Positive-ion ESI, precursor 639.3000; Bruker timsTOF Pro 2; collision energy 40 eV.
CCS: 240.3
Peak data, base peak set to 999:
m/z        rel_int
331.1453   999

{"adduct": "[2M+Na]+", "formula": "C16H24N2O2S", "precursor_ion": "C32H48N4NaO4S2+", "fragments": "331.1453 C16H24N2NaO2S+"}
